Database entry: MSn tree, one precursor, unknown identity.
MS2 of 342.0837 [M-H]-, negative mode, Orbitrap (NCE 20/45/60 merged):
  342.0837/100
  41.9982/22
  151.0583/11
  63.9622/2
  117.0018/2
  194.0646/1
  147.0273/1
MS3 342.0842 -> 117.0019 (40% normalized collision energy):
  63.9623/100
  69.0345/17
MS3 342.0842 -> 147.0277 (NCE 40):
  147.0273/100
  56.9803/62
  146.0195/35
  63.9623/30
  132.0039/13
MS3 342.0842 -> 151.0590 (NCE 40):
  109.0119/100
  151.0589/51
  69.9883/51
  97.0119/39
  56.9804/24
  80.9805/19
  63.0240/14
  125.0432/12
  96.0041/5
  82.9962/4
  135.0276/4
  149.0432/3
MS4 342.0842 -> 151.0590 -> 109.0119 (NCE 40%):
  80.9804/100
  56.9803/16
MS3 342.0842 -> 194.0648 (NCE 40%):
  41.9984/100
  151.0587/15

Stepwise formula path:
C15H20NO4S2- -(C11H15NO2S)-> C4H5O2S-
C15H20NO4S2- -(C6H13NO4S)-> C9H7S-
C15H20NO4S2- -(C6H9NO4S)-> C9H11S- -(C3H6)-> C6H5S-
C15H20NO4S2- -(C5H8O3S)-> C10H12NOS-
FORMULA: C15H21NO4S2
SMILES: CC1CCc2sc(C(=O)NS(=O)(=O)CC3CCCO3)cc2C1
